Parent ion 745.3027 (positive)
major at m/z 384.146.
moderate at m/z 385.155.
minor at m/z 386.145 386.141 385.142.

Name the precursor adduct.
[2M+Na]+
MolecularFormula:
C17H23N5O2S
MS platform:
Bruker timsTOF Pro 2
CE:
20 eV
CCS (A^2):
269.6
